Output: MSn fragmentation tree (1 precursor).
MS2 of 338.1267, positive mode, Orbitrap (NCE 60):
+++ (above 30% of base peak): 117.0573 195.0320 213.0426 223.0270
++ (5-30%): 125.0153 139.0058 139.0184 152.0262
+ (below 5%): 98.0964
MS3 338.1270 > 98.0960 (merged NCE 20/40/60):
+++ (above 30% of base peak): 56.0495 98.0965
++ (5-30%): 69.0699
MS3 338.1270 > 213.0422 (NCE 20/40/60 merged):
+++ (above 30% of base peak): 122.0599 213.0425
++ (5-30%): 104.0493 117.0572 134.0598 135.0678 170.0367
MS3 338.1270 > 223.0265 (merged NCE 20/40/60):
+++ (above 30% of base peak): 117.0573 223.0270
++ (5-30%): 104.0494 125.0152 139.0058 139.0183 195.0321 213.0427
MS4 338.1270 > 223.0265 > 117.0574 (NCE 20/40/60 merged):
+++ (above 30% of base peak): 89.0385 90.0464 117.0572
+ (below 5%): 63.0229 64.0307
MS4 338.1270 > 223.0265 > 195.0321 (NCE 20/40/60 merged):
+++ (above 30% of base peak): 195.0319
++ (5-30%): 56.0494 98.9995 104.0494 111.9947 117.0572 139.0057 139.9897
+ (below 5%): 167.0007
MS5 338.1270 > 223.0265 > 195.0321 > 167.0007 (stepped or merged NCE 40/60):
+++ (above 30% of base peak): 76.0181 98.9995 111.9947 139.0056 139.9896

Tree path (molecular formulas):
C16H21ClN3O3+ -(C10H9ClN2O3)-> C6H12N+
C16H21ClN3O3+ -(C7H11NO)-> C9H10ClN2O2+
C16H21ClN3O3+ -(C6H13NO)-> C10H8ClN2O2+ -(C2HClNO2)-> C8H7N+
C16H21ClN3O3+ -(C6H13NO)-> C10H8ClN2O2+ -(CO)-> C9H8ClN2O+ -(C2H4)-> C7H4ClN2O+
What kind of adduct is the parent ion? [M+H]+
Assigned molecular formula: C16H20ClN3O3
Connectivity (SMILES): CC1CCN(C(=O)c2cc(N3CCNC3=O)ccc2Cl)CC1O
